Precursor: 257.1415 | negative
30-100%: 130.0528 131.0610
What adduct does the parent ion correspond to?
[M-H]-
Identify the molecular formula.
C14H18N4O
Interpreted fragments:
131.0610 C8H7N2-; 130.0528 C8H6N2-
Functional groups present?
amide; primary amine; benzene ring; pyrazole
What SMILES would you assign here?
Cc1ccc2[nH]nc(C(=O)NC(CN)C3CC3)c2c1
Q: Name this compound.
N-(2-amino-1-cyclopropylethyl)-5-methyl-1H-indazole-3-carboxamide
Instrument:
Bruker timsTOF Pro 2
Which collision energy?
60 eV
CCS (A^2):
176.6
